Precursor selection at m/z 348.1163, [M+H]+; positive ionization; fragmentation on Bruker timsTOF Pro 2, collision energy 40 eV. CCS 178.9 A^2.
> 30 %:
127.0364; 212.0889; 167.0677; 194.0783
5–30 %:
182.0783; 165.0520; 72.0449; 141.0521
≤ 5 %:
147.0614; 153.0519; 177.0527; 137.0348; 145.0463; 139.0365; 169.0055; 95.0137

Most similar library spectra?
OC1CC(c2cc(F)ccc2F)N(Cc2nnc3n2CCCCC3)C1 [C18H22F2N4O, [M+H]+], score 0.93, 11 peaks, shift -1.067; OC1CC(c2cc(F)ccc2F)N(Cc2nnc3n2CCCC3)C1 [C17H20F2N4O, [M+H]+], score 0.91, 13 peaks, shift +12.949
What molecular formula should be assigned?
C17H15F2N3O3
Precursor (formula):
C17H16F2N3O3+
Fragment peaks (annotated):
212.0889 C11H12F2NO+, 194.0783 C11H10F2N+, 182.0783 C10H10F2N+, 167.0677 C10H9F2+, 165.0520 C10H7F2+, 141.0521 C8H7F2+, 127.0364 C7H5F2+, 72.0449 C3H6NO+
Putative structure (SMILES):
C1C(O)CN(Cc2nnc(-c3ccco3)o2)C1c1cc(F)ccc1F
